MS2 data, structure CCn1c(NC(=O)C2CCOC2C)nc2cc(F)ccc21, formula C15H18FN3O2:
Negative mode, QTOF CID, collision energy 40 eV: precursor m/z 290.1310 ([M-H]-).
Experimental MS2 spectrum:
#1 m=149.040 i=3
#2 m=150.048 i=100 (C7H5FN3-)
#3 m=176.026 i=6 (C8H3FN3O-)
#4 m=178.079 i=6 (C9H9FN3-)
#5 m=262.100 i=4 (C13H13FN3O2-)
#6 m=290.131 i=2 (C15H17FN3O2-)
